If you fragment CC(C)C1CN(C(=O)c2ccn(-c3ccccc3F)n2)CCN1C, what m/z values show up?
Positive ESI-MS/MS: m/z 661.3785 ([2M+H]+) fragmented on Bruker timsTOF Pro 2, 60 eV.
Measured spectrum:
232.089 = 11.2 (C12H11FN3O+)
246.104 = 100.0 (C13H13FN3O+)
274.134 = 3.1
300.151 = 5.5 (C17H19FN3O+)
331.193 = 25.3 (C18H24FN4O+)
